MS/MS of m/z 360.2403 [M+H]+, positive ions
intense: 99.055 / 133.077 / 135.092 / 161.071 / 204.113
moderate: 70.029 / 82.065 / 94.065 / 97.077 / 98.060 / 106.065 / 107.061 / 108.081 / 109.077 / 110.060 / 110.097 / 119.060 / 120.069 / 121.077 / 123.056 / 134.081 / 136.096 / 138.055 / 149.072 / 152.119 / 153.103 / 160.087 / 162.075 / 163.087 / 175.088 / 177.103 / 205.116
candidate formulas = C11H31ClFN9O (+1.7 ppm), C19H29N5O2 (+2.5 ppm), C14H29F4N5O (+6.1 ppm), C18H33NO6 (+6.2 ppm); 18 CHNOPSFCl formulas within 10 ppm
formula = C19H29N5O2
fragments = 204.113 C11H14N3O+, 161.071 C9H9N2O+, 135.092 C8H11N2+, 133.077 C8H9N2+, 99.055 C4H7N2O+
smiles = c1(C)c(C2C(C(=O)NCCN3CC=CCC3)CC(=O)N2CC)cnn1C
instrument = Bruker timsTOF Pro 2
collision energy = 60 eV
ccs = 193.1
